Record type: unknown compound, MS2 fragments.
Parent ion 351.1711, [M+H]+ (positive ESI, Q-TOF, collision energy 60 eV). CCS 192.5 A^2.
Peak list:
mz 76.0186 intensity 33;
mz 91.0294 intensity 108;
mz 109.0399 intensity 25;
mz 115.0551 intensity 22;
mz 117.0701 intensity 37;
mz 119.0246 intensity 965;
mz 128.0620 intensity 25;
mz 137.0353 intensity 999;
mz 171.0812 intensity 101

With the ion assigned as [M+H]+, the free molecule has mass 351.1711 - 1.0073 = 350.1638.
There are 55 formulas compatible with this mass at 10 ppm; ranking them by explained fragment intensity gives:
C18H23FN2O4 -1.0 ppm, 100%
C21H22N2O3 +2.2 ppm, 100%
C16H23ClN6O +4.7 ppm, 100%
C15H23N6O2P +5.2 ppm, 100%
C14H19FN8O2 +6.6 ppm, 100%
Result: C21H22N2O3 (+2.2 ppm, RDBE 12). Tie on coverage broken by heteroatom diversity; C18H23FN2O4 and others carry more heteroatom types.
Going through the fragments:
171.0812 C12H11O+, loss of C9H12N2O2
137.0353 C6H5N2O2+, loss of C15H18O
119.0246 C6H3N2O+, loss of C15H20O2
117.0701 C9H9+, loss of C12H14N2O3
91.0294 C5H3N2+, loss of C16H20O3
Parts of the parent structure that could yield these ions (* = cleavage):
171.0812 *Cc1coc2cc3c(cc12)CCC3
137.0353 *C(=O)Nc1ccc(=O)n(*)c1
119.0246 *Cn1cc(N*)ccc1=O
The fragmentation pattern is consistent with CCCn1cc(NC(=O)Cc2coc3cc4c(cc23)CCC4)ccc1=O, formula C21H22N2O3.
